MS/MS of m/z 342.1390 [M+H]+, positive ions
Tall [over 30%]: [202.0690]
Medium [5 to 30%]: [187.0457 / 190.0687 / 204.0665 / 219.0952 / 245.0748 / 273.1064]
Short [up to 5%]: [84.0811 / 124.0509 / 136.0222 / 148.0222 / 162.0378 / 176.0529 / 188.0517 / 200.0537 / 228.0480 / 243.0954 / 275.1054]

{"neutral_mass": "341.1310", "formula": "C17H19N5OS", "diagnostic_ions": "84.0811 = tetrahydropyridinium (piperidine type)", "smiles": "O=C(CCn1cncn1)N1CCCC(c2nc3ccccc3s2)C1", "instrument": "Bruker timsTOF Pro 2", "collision_energy": "40 eV", "ccs": "168.2"}
